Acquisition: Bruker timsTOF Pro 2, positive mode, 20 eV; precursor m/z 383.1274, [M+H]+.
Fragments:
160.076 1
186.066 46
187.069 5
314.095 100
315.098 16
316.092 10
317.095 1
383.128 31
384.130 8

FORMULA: C20H19ClN4O2
FRAGMENTS: 314.095 C18H17ClNO2+; 186.066 C10H8N3O+
RDBE: 13
SMILES: O=C(c1ccccc1Cn1cncn1)N1CCOC(c2cccc(Cl)c2)C1
